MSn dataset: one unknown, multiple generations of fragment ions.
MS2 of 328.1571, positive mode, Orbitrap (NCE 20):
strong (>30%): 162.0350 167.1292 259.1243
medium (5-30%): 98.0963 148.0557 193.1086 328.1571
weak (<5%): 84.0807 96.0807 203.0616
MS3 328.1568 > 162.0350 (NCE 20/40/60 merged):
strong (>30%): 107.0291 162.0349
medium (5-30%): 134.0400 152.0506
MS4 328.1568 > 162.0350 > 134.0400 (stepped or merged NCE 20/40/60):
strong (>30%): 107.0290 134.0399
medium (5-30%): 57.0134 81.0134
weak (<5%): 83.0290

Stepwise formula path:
C17H19FN5O+ -(C8H14N4)-> C9H5FNO+ -(CO)-> C8H5FN+
ADDUCT: [M+H]+
FORMULA: C17H18FN5O
SMILES: O=C(c1cc2cc(F)ccc2[nH]1)N1CCCC(Cn2ccnn2)C1
